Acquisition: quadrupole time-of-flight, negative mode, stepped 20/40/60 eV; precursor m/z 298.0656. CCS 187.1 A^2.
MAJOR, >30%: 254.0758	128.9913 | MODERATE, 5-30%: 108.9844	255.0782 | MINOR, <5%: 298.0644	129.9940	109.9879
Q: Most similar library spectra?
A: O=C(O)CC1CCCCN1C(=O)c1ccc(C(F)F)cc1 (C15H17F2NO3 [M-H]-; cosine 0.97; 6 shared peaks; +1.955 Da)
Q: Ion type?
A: [M-H]-
Q: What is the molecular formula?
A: C14H15ClFNO3
Q: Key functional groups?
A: carboxylic acid; amide; benzene ring; pyrrolidine; aryl fluoride; aryl chloride
Q: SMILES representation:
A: CC(C(=O)O)C1CCCN1C(=O)c1ccc(Cl)c(F)c1
